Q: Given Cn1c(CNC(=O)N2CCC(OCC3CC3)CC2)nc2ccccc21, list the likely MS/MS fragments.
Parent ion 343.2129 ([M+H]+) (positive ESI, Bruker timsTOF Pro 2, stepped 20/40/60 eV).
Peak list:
Faint [<5%]: 84.0814 [C5H10N+]; 343.2130 [C19H27N4O2+]
Moderate [5-30%]: 156.1394 [C9H18NO+]
Intense [>30%]: 145.0767 [C9H9N2+]; 188.0833 [C10H10N3O+]
Collision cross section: 192.6
